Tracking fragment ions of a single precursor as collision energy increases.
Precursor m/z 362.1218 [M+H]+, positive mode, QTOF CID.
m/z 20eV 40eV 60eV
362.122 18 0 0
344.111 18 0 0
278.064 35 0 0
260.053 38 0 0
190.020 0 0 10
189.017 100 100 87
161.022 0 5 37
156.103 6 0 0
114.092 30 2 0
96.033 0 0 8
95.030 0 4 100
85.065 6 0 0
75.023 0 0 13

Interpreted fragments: 344.111 C16H17F3NO4+, 278.064 C11H11F3NO4+, 260.053 C11H9F3NO3+, 189.017 C8H4F3O2+, 161.022 C7H4F3O+, 114.092 C6H12NO+, 75.023 C6H3+
What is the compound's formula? C16H18F3NO5
Structure, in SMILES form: O=C(O)CCN(C(=O)c1ccc(OC(F)(F)F)cc1)C1CCOCC1
